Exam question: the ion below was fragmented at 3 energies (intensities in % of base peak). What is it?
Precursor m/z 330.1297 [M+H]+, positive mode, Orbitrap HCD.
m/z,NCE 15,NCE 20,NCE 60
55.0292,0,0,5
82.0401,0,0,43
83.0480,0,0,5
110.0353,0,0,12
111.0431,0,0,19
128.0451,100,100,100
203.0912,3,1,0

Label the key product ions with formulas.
128.0451 C4H6N3O2+, 110.0353 C4H4N3O+, 82.0401 C3H4N3+
Molecular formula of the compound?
C13H19N3O7
Annotated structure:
CC(C)C(=O)OCC1OC(n2ccc(NO)nc2=O)C(O)C1O
